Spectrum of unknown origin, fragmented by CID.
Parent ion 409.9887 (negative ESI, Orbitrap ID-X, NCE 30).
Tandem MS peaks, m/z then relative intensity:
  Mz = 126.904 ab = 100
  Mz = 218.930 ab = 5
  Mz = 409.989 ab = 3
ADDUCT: [M-H]-
FORMULA: C16H14INO4
SMILES: O=C(COc1ccc(I)cc1)NCc1ccc(C(=O)O)cc1
NAME: 4-({[(4-iodophenoxy)acetyl]amino}methyl)benzoic acid
